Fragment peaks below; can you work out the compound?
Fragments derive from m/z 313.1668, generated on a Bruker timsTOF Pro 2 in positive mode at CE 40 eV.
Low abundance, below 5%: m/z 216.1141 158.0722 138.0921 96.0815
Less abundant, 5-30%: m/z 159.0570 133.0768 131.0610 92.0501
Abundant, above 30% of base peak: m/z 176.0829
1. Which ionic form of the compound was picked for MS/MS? [M+H-H2O]+
2. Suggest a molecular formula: C17H22N4O3
3. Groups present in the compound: amide, pyrrolidine
4. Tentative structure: Cc1ncoc1C(=O)N1CC2CCCC2(c2nc(C(C)C)no2)C1
